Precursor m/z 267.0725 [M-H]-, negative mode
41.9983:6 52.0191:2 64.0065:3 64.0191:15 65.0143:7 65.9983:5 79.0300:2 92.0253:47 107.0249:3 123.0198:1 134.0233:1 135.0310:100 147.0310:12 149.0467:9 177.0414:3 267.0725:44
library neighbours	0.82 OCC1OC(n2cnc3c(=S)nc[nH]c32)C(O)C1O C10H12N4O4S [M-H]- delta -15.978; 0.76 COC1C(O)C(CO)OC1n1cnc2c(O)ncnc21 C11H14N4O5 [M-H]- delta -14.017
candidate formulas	C10H15ClF2N2O2 (+2.9 ppm), C10H12N4O5 (-3.7 ppm), C6H8F4N8 (-3.8 ppm); 14 CHNOPSFCl formulas within 5 ppm
formula	C10H12N4O5
fragments	149.0467 C6H5N4O-, 147.0310 C6H3N4O-, 135.0310 C5H3N4O-
rdbe	7
class	Nucleosides, nucleotides, and analogues / Pyrazolo3,4-dpyrimidine glycosides
groups	alcohol, pyrazole, pyrimidine
smiles	OCC1OC(n2ncc3c(O)ncnc32)C(O)C1O
instrument	Orbitrap ID-X, MSn scans merged into one pseudo-MS2
collision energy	stepped or merged NCE 20/40/45/60
